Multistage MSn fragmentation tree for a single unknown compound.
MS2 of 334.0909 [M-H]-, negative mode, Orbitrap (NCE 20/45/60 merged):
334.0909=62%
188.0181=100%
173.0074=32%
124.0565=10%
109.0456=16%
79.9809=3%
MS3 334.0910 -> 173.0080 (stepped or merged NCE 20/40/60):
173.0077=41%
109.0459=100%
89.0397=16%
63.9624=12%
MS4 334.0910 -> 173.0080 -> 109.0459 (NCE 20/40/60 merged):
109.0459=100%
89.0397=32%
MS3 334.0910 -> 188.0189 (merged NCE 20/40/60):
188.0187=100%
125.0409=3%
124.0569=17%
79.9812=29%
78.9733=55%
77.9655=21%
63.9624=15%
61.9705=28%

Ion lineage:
C17H17FNO3S- -(C10H11NO)-> C7H6FO2S- -(O2S)-> C7H6F-
C17H17FNO3S- -(C10H10O)-> C7H7FNO2S-
Identify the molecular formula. C17H18FNO3S. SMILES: Cc1cc(F)ccc1S(=O)(=O)NCC1(O)Cc2ccccc2C1.
